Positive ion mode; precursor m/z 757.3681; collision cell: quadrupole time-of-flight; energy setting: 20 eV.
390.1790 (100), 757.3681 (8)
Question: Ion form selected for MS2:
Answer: [2M+Na]+
Question: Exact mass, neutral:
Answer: 367.1896
Question: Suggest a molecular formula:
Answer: C21H25N3O3
Question: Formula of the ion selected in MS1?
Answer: C42H50N6NaO6+
Question: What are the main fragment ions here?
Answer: 390.1790 C21H25N3NaO3+
